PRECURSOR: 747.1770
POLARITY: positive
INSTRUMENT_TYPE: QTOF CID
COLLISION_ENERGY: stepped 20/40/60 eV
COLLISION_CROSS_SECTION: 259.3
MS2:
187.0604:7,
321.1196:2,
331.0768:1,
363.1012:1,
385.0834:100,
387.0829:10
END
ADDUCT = [2M+Na]+
FORMULA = C17H18N2O5S
SMILES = c1(N(C)S(=O)(=O)c2ccc(C(=O)NC)cc2)ccccc1C(=O)OC
NAME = methyl 2-[N-methyl-4-(methylcarbamoyl)benzenesulfonamido]benzoate
